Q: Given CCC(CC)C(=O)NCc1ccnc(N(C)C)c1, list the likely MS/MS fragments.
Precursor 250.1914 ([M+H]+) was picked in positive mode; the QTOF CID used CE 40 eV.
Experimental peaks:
<peaks>
92.0500/11 C6H6N+
94.0657/12 C6H8N+
106.0658/17 C7H8N+
120.0690/19 C7H8N2+
121.0766/13 C7H9N2+
123.0925/39 C7H11N2+
135.0926/55 C8H11N2+
136.0877/37 C7H10N3+
136.1002/70 C8H12N2+
137.0973/24
150.1034/100 C8H12N3+
151.1105/53
152.1183/28 C8H14N3+
206.1292/80 C11H16N3O+
250.1915/32 C14H24N3O+
</peaks>
